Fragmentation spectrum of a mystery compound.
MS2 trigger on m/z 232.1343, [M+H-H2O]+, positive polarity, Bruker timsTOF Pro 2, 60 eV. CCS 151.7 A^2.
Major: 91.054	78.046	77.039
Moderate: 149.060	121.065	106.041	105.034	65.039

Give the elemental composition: C14H19NO3
Give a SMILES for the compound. COc1ccc(C(=O)NCC2(CO)CC2)c(C)c1
